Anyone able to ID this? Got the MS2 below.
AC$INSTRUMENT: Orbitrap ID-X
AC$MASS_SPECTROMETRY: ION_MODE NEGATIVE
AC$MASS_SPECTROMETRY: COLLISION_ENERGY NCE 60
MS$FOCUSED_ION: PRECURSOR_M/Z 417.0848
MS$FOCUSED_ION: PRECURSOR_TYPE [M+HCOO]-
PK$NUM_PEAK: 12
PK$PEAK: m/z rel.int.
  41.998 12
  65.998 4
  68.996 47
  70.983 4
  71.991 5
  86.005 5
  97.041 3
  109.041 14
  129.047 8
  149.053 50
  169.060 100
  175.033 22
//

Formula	C15H15F3N4O2S
Smiles	CC(NC(=O)Nc1csnc1-c1ccccc1)C(=O)NCC(F)(F)F
